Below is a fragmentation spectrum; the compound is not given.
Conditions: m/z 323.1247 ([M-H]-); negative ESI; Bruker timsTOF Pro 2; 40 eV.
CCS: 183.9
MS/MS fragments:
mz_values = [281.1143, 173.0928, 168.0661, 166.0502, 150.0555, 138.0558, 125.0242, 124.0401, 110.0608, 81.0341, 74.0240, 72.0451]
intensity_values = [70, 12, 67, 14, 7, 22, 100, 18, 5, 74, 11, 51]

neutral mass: 324.1321
precursor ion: C15H19N2O6-
fragments: 281.1143 C13H17N2O5-, 168.0661 C8H10NO3-, 125.0242 C6H5O3-, 81.0341 C5H5O-, 72.0451 C3H6NO-
neutral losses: C2H2O (ketene) to 281.1143
diagnostic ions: 74.0240 = glycinate
formula: C15H20N2O6
rdbe: 7
groups: carboxylic acid; amide; morpholine; furan
name: 2-(N-{[4-(2-methylfuran-3-carbonyl)morpholin-2-yl]methyl}acetamido)acetic acid
smiles: c1cc(C(=O)N2CCOC(CN(CC(=O)O)C(C)=O)C2)c(C)o1
